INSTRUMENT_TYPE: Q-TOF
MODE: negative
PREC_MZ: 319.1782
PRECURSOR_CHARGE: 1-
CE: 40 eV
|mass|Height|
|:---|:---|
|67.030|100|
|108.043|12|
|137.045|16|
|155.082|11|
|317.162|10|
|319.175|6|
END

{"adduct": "[M-H]-", "formula": "C16H24N4O3", "fragments": "155.082 C7H11N2O2-; 108.043 C6H6NO-; 67.030 C3H3N2-", "smiles": "C(=O)(CN1CCCCC1=O)NC1CC(Cn2ccnc2)CC1O"}
